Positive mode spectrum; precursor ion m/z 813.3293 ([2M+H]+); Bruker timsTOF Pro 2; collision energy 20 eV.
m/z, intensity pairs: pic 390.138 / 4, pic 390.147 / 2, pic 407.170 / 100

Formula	C20H21F3N4O2
